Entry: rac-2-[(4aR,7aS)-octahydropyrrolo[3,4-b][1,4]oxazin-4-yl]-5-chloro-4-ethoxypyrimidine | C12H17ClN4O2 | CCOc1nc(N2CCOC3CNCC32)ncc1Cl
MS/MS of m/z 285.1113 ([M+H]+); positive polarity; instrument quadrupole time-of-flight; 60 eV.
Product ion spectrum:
No.	mass/charge	height [%]
1	170.0121	100
2	128.9856	78
3	196.0280	53
4	100.9908	47
5	155.0014	45
6	172.0277	38
7	169.0045	38
8	73.9798	35
9	106.0408	33
10	103.9906	32
11	68.0503	32
12	184.0278	25
13	142.0171	23
14	107.0480	23
15	130.0059	22
16	141.0095	22
Collision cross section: 162.8
